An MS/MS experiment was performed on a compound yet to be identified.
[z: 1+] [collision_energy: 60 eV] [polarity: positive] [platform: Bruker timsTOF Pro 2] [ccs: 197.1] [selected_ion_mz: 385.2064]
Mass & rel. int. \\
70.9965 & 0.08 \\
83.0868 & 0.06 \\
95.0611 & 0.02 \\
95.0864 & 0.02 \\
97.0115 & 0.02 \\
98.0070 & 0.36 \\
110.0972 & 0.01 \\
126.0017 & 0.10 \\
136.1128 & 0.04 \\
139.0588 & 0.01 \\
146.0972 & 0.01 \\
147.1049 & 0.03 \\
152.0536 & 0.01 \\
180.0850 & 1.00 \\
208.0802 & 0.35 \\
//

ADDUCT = [M+H]+
FORMULA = C21H28N4OS
SMILES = Cc1nc(C2CCCCC2)sc1C(=O)N1CCC(Nc2ccccn2)CC1
